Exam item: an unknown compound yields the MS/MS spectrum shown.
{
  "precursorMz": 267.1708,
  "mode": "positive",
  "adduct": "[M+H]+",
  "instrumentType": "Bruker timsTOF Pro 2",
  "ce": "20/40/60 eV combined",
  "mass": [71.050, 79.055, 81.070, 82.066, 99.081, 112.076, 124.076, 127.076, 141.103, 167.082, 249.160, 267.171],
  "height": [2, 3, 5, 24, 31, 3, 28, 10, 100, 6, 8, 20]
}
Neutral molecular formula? C14H22N2O3. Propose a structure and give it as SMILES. Cc1noc(C)c1CCNC(=O)C1CCCOC1C.
